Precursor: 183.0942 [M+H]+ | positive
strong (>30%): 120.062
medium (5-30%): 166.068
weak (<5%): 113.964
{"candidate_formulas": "C6H12F2N2O2 (+1.3 ppm), C7H16FO2P (-1.5 ppm), C11H15Cl (+3.8 ppm); 5 CHNOPSFCl formulas within 5 ppm", "formula": "C6H12F2N2O2", "precursor_ion": "C6H13F2N2O2+", "smiles": "NCCCC(N)(C(=O)O)C(F)F", "name": "Eflornithine", "instrument": "Orbitrap ID-X", "collision_energy": "30% (normalized)"}
